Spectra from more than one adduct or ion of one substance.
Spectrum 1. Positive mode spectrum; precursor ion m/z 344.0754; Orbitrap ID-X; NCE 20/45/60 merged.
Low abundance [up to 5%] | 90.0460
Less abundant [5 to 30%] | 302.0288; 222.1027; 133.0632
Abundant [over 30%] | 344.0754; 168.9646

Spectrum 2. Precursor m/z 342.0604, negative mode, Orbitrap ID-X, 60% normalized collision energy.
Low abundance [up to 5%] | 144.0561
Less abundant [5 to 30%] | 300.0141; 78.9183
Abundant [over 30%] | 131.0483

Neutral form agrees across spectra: 343.0681 from 344.0754 as [M+H]+, 343.0677 from 342.0604 as [M-H]-.
Chemical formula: C17H18BrN3
Which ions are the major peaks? from the [M-H]- precursor, 300.0141 C14H11BrN3-, 131.0483 C7H5N3-, 78.9183 Br-
Best-matching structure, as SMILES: c1cc(Br)ccc1CNc1nc2ccccc2n1C(C)C
Which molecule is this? N-[(4-BROMOPHENYL)METHYL]-1-(PROPAN-2-YL)-1H-1,3-BENZODIAZOL-2-AMINE
